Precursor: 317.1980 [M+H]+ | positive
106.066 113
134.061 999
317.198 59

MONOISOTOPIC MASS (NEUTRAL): 316.1899. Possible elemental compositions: C17H24N4O2 (+2.5 ppm), C16H28O6 (+6.8 ppm), C10H21FN10O (+7.4 ppm); 18 CHNOPSFCl formulas within 10 ppm. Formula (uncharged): C17H24N4O2. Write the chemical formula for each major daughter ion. 134.061 C8H8NO+, 106.066 C7H8N+. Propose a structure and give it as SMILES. CC(C)N1C(=O)NC2CN(C(=O)c3cc[nH]c3C3CC3)CCC21. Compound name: (3aR,7aS)-5-(2-cyclopropyl-1H-pyrrole-3-carbonyl)-1-(propan-2-yl)-octahydro-1H-imidazo[4,5-c]pyridin-2-one. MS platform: Bruker timsTOF Pro 2. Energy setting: 20 eV. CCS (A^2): 170.0.
